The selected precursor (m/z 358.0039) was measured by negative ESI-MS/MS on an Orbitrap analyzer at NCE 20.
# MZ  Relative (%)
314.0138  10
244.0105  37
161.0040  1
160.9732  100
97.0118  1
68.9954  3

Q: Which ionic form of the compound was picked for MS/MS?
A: [M-H]-
Q: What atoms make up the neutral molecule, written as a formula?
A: C11H12F3NO5S2
Q: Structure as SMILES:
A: C1N(S(=O)(=O)c2c(C)csc2C(=O)O)CCC1(O)C(F)(F)F
